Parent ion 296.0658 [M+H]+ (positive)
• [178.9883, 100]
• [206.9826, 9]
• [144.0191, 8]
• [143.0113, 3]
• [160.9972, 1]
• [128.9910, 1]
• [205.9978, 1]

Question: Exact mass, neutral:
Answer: 295.0587
Question: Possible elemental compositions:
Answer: C12H13ClF3NO2 (-0.6 ppm), C9H14ClF4NO3 (-4.4 ppm), C8H6F5N7 (-6.6 ppm); 49 CHNOPSFCl formulas within 10 ppm
Question: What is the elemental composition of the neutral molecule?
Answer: C12H13ClF3NO2
Question: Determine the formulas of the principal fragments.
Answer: 206.9826 C8H3ClF3O+, 143.0113 C7H2F3+
Question: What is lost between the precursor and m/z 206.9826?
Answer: C4H11NO
Question: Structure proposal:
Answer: Clc1cc(C(=O)NC(C)CCO)cc(C(F)(F)F)c1
Question: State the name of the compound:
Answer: 3-chloro-N-(4-hydroxybutan-2-yl)-5-(trifluoromethyl)benzamide
Question: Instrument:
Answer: Bruker timsTOF Pro 2
Question: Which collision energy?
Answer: 60 eV
Question: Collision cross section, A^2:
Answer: 165.0
